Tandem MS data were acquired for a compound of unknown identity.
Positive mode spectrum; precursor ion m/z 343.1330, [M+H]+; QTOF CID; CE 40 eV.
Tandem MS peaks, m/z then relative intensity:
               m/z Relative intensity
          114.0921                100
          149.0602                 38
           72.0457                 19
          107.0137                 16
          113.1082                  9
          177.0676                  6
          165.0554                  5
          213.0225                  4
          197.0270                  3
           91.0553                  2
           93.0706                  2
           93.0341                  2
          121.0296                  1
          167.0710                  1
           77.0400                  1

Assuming [M+H]+, what neutral mass results? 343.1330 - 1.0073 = 342.1257 Da.
Of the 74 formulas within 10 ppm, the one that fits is C15H22N2O5S (+2.3 ppm, RDBE 6).
Peak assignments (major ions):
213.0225 C9H9O4S+, loss of C6H14N2O
177.0676 C6H13N2O2S+, loss of C9H10O3
149.0602 C9H9O2+, loss of C6H14N2O3S
114.0921 C6H12NO+, loss of C9H11NO4S
113.1082 C6H13N2+, loss of C9H10O5S
107.0137 C6H3O2+, loss of C9H20N2O3S
72.0457 C3H6NO+, loss of C12H17NO4S
Hence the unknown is CN(C)C(=O)CCCNS(=O)(=O)c1ccc2c(c1)OCCCO2, corresponding to C15H22N2O5S.
